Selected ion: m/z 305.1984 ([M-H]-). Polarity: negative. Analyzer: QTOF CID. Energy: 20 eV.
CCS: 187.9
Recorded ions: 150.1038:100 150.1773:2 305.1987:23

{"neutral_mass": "306.2056", "candidate_formulas": "C16H26N4O2 (+0.3 ppm), C9H26N10S (-1.9 ppm), C14H31N2O3P (-5.1 ppm), C15H31ClN2O2 (-5.6 ppm); 12 CHNOPSFCl formulas within 10 ppm", "formula": "C16H26N4O2", "fragments": "150.1038 C8H12N3-", "rdbe": "6", "groups": "urea, pyrimidine", "smiles": "CC(NC(=O)Nc1cnc(C(C)(C)C)nc1)C1CCOCC1", "name": "3-(2-tert-butylpyrimidin-5-yl)-1-[1-(oxan-4-yl)ethyl]urea"}
